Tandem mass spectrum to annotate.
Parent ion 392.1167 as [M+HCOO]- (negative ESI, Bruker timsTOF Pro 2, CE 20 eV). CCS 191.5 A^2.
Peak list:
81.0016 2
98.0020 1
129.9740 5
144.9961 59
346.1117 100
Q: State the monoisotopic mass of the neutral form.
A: 347.1191
Q: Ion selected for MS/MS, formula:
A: C19H22NO6S-
Q: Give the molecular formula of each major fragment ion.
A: 346.1117 C18H20NO4S-; 144.9961 C5H5O3S-; 129.9740 C4H2O3S-
Q: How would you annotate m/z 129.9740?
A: C4H2O3S-
Q: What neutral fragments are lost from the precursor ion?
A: CH2O2 (formic acid from the adduct) to 346.1117
Q: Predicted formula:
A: C18H21NO4S
Q: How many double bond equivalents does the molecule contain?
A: 9
Q: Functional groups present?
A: amide; sulfone; benzene ring; furan
Q: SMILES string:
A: CC1(C)CC1(CNC(=O)c1ccc(S(C)(=O)=O)o1)c1ccccc1
